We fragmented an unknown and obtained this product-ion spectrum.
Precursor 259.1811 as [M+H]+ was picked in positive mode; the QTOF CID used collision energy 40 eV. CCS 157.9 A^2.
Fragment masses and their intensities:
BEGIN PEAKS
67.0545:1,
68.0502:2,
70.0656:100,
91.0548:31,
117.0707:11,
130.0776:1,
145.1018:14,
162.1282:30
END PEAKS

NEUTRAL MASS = 258.1732
PRECURSOR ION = C16H23N2O+
FRAGMENTS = 162.1282 C11H16N+; 145.1018 C11H13+; 117.0707 C9H9+; 91.0548 C7H7+; 70.0656 C4H8N+
DIAGNOSTIC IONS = 91.0548 = benzyl/tropylium; 70.0656 = pyrrolinium (proline/pyrrolidine immonium)
FORMULA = C16H22N2O
RDBE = 7
GROUPS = amide, secondary amine, benzene ring, pyrrolidine
SMILES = O=C(C1CCCN1)N1CCCC1Cc1ccccc1
